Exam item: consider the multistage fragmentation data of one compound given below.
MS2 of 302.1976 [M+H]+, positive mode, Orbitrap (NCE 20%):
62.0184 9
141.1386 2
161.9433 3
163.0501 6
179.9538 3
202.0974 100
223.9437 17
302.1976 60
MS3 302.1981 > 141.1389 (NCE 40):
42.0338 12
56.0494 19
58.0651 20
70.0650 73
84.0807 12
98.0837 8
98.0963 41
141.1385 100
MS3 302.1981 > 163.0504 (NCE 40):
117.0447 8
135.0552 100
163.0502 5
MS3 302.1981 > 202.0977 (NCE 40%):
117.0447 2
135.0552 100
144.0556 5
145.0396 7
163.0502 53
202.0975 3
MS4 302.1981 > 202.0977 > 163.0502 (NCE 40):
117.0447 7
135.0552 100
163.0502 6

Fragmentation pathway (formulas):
C16H24N5O+ -(C8H7N3O)-> C8H17N2+
C16H24N5O+ -(C5H12N2)-> C11H12N3O+
FORMULA	C16H23N5O
SMILES	CC(CNC(=O)c1ccc2cc[nH]c2n1)N1CCN(C)CC1
